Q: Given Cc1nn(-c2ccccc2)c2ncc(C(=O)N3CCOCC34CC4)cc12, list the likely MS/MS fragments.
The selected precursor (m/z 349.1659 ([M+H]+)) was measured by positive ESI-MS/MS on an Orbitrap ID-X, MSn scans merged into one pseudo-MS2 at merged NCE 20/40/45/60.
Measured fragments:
mz: 98.0599, 140.0494, 167.0604, 208.0870, 236.0820, 238.0977, 260.1183, 349.1658
int: 10, 52, 19, 22, 100, 67, 11, 90
assignment: C5H8NO+, -, -, C13H10N3+, C14H10N3O+, C14H12N3O+, -, C20H21N4O2+
